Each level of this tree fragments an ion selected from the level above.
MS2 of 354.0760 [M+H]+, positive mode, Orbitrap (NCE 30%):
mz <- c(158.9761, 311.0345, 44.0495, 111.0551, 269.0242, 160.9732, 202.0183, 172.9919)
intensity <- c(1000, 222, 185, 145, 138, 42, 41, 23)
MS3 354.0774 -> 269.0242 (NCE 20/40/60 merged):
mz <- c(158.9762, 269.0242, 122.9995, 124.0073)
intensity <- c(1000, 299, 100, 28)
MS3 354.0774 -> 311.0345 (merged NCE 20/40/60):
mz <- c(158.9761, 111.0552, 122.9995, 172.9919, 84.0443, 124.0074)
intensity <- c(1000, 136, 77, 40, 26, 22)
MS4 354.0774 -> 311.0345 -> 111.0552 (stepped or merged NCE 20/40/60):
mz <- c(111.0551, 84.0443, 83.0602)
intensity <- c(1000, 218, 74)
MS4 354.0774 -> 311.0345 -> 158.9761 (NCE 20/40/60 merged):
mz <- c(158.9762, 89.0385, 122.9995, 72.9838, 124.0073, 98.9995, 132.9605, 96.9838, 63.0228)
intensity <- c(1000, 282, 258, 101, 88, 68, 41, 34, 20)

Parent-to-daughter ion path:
C16H18Cl2N3O2+ -(C4H7NO)-> C12H11Cl2N2O+
C16H18Cl2N3O2+ -(C2H5N)-> C14H13Cl2N2O2+ -(C9H6Cl2O)-> C5H7N2O+
C16H18Cl2N3O2+ -(C2H5N)-> C14H13Cl2N2O2+ -(C7H8N2O2)-> C7H5Cl2+
Which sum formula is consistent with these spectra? C16H17Cl2N3O2
Translate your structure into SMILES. CC(N)CC(=O)Nc1ccc(=O)n(Cc2ccc(Cl)c(Cl)c2)c1
Which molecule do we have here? 3-amino-N-{1-[(3,4-dichlorophenyl)methyl]-6-oxo-1,6-dihydropyridin-3-yl}butanamide
